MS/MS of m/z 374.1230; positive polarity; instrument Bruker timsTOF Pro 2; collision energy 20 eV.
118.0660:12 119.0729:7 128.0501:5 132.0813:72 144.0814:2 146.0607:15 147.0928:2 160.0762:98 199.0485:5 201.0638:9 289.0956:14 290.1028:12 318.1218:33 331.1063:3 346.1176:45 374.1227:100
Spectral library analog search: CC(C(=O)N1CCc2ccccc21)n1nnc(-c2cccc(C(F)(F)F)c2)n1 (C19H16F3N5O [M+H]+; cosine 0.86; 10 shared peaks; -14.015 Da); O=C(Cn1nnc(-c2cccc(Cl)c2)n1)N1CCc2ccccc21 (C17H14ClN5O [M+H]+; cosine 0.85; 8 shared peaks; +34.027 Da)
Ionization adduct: [M+H]+
Possible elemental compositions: C18H14F3N5O (+1.8 ppm), C12H25ClFN5OS2 (-4.2 ppm), C14H23Cl2F2N3O2 (+5.9 ppm); 107 CHNOPSFCl formulas within 10 ppm
Empirical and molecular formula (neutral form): C18H14F3N5O
Top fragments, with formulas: 290.1028 C16H12N5O+; 160.0762 C10H10NO+; 146.0607 C9H8NO+; 132.0813 C9H10N+
Resolved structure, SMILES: O=C(Cn1nnc(-c2cccc(C(F)(F)F)c2)n1)N1CCc2ccccc21
Name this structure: 1-(2,3-dihydro-1H-indol-1-yl)-2-{5-[3-(trifluoromethyl)phenyl]-2H-1,2,3,4-tetrazol-2-yl}ethan-1-one
